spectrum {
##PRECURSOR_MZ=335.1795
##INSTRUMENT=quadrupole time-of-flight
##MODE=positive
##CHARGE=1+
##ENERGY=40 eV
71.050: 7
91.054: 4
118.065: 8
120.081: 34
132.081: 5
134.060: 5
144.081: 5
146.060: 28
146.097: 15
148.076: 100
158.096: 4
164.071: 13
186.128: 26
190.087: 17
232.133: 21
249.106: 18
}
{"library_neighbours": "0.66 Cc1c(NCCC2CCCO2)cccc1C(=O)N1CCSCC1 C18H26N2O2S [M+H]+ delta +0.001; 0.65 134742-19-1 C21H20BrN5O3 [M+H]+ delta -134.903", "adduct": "[M+H]+", "formula": "C18H26N2O2S", "smiles": "N1(C(=O)c2ccc(C)c(NCCC3CCCO3)c2)CCSCC1"}
